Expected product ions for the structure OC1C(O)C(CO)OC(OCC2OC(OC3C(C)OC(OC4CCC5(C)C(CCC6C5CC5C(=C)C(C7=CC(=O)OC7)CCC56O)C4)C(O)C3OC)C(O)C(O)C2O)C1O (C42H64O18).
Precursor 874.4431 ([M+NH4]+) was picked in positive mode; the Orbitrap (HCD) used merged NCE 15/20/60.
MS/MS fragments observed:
83.0489 <18>[C5H7O+] 85.0281 <61>[C4H5O2+] 91.0540 <75>[C7H7+] 111.0437 <18>[C6H7O2+] 129.0543 <54>[C6H9O3+] 145.0494 <19>[C6H9O4+] 221.0659 <29>[C8H13O7+] 273.0973 <19>[C12H17O7+] 323.1338 <100>[C13H23O9+] 325.1133 <18>[C12H21O10+] 346.1493 <47> 373.2375 <64>[C23H33O4+]
